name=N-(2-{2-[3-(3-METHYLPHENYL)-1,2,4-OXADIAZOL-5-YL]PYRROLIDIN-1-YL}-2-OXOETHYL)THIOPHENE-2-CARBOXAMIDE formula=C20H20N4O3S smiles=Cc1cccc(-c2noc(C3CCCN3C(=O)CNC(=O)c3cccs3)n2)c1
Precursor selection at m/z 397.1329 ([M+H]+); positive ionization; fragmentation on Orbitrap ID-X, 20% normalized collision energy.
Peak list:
mz,intensity,formula
70.065,999,C4H8N+
140.016,47,C6H6NOS+
168.011,125,C7H6NO2S+
230.129,234,C13H16N3O+
